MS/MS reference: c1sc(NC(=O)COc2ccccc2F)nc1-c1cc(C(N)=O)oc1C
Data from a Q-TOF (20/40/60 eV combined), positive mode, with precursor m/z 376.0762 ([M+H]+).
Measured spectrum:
strong (>30%): 376.0772 [C17H15FN3O4S+] 223.0421
medium (5-30%): 236.0495 193.0437 151.0338 179.0281 97.0450 [C6H6F+] 150.0263 178.0204 125.0405 [C7H6FO+] 191.0285 95.0293 [C6H4F+]
CCS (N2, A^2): 191.1
